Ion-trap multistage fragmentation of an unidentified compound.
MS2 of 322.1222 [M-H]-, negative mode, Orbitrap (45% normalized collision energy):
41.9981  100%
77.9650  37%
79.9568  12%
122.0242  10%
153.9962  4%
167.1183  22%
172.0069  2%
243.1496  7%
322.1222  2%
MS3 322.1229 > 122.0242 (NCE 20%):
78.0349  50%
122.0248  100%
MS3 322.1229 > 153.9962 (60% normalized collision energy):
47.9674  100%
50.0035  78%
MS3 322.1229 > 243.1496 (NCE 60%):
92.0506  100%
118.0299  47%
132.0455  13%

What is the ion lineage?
C15H20N3O3S- -(C9H16N2O)-> C6H4NO2S-
Formula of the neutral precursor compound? C15H21N3O3S. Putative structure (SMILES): O=C(NS(=O)(=O)Cc1ccccn1)C1CC1C1CCNCC1.
